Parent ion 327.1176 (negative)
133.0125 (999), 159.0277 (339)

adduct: [M-H]-
formula: C18H20N2O2S
fragments: 159.0277 C10H7S-
smiles: NC(=O)C1(CNC(=O)c2sccc2-c2ccccc2)CCCC1
instrument: Bruker timsTOF Pro 2
collision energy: 60 eV
ccs: 179.7
